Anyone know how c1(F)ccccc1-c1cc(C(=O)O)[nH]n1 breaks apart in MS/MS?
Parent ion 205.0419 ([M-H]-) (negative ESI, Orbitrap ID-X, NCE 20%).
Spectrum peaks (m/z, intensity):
**> 30 %** 161.051
**5–30 %** 40.019, 65.014, 141.045
**≤ 5 %** 120.025, 205.041
